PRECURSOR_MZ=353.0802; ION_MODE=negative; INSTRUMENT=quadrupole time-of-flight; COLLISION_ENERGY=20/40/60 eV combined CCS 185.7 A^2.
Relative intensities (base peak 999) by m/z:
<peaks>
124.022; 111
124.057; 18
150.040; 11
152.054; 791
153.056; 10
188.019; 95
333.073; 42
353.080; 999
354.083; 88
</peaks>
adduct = [M-H]-
formula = C16H19FN2O2S2
smiles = Cc1ccc(F)c(S(=O)(=O)NCCc2nc3c(s2)CCCC3)c1
